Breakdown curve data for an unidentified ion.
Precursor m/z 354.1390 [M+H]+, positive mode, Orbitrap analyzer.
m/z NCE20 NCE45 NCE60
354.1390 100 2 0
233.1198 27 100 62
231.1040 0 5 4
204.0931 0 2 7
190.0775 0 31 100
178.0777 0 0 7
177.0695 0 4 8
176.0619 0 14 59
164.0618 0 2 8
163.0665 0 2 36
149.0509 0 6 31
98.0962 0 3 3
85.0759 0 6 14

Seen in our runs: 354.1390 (C15H21FN5O2S+) tops the low-energy scan, 190.0775 (C10H9FN3+) tops the high-energy scan.
1. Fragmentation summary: 233.1198 C12H14FN4+, 190.0775 C10H9FN3+, 176.0619 C9H7FN3+, 149.0509 C8H6FN2+, 85.0759 C4H9N2+
2. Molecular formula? C15H20FN5O2S
3. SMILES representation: CC(C)NS(=O)(=O)N1CCN(c2ncnc3c(F)cccc23)CC1
